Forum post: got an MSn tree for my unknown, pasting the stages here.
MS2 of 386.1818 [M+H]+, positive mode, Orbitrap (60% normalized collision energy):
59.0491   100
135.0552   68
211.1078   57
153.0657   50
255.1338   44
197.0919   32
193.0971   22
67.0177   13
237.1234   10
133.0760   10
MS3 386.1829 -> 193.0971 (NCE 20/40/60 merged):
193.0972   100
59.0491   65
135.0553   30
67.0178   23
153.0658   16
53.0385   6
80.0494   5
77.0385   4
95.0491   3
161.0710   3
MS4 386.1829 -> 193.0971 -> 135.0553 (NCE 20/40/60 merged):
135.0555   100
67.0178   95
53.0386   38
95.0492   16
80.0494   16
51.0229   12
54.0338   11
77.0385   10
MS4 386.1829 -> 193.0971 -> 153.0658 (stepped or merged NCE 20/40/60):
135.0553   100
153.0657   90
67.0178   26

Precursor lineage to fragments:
C19H24N5O4+ -(C9H11N3O2)-> C10H13N2O2+ -(C3H6O)-> C7H7N2O+
C19H24N5O4+ -(C9H11N3O2)-> C10H13N2O2+ -(C3H4)-> C7H9N2O2+
1. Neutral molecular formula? C19H23N5O4
2. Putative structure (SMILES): COCCn1nc(C(=O)N2CC(=O)Nc3cnccc32)c2c1C(C)OC(C)C2
